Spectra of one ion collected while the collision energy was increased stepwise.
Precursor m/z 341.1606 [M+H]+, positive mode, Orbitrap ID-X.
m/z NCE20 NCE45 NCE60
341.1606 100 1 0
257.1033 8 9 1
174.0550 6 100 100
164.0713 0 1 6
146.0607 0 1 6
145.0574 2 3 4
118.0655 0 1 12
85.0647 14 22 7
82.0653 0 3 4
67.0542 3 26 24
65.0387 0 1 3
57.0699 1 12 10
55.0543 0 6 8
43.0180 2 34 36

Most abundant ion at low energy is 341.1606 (C18H21N4O3+); at high energy it is 174.0550 (C10H8NO2+).
What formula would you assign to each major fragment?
174.0550 C10H8NO2+; 118.0655 C8H8N+; 85.0647 C5H9O+; 67.0542 C5H7+; 57.0699 C4H9+; 43.0180 C2H3O+
From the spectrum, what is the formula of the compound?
C18H20N4O3
SMILES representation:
O=C1CCc2cc(C(=O)Nc3cnn(CC4CCCO4)c3)ccc2N1
